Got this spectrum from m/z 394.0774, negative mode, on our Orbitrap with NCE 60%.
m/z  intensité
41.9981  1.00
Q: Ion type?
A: [M+HCOO]-
Q: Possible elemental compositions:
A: C17H14ClF2N3O (-0.4 ppm), C10H11ClF3N9 (+4.0 ppm), C11H18F3NO6S (-4.3 ppm), C10H21Cl2N3O6 (-4.4 ppm), C15H13F2N5OS (-4.8 ppm); 50 CHNOPSFCl formulas within 5 ppm
Q: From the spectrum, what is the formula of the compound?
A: C17H14ClF2N3O
Q: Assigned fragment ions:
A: 41.9981 CNO-
Q: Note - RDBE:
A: 11
Q: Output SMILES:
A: O=C(NCCc1c[nH]c2ccc(Cl)cc12)C(F)(F)c1cccnc1
